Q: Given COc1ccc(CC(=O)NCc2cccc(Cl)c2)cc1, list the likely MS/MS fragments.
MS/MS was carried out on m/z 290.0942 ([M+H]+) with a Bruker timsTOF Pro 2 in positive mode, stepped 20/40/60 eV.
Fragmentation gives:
s [30-100%]: m/z 125.016 [C7H6Cl+] 290.095 [C16H17ClNO2+]
m [5-30%]: m/z 89.039 [C7H5+] 99.000 121.065 [C8H9O+]
w [0-5%]: m/z 90.046 [C7H6+] 142.042 [C7H9ClN+] 245.074
